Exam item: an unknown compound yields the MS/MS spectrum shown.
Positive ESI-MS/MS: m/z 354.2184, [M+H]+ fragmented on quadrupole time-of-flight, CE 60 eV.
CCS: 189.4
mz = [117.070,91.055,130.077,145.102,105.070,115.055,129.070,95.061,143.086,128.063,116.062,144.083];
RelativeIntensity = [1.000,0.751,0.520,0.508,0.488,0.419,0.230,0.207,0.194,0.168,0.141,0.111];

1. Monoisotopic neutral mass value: 353.2103
2. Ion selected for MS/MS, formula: C21H28N3O2+
3. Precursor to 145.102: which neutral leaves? C10H15N3O2
4. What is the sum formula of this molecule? C21H27N3O2
5. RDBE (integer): 10
6. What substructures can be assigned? amide, benzene ring, pyrazole
7. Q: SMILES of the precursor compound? Cn1cc(C2OCCCC2C(=O)N2Cc3ccccc3C(C)(C)C2)cn1
8. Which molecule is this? 4,4-dimethyl-2-[(2R,3R)-2-(1-methyl-1H-pyrazol-4-yl)oxane-3-carbonyl]-1,2,3,4-tetrahydroisoquinoline
